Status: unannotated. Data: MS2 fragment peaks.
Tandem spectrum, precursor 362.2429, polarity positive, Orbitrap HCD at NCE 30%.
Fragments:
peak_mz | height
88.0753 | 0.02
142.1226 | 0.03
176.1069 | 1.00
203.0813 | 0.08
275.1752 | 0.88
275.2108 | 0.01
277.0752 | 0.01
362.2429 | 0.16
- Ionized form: [M+H]+
- what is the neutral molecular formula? C20H31N3O3
- What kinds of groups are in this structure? amide, methoxy, tertiary amine, benzene ring, morpholine
- Predicted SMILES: COc1cccc2c1CCN(CC(=O)NCC(C)(C)N1CCOCC1)C2
